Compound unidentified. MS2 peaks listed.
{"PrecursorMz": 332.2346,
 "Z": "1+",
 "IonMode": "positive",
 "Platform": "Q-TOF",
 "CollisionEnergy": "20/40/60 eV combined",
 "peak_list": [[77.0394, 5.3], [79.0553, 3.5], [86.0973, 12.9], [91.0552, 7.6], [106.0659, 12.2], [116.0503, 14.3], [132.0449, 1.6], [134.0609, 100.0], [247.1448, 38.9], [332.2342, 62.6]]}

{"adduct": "[M+H]+", "formula": "C19H29N3O2", "smiles": "CNc1ccccc1C(=O)NCC1(N2CCCCC2)CCOCC1"}
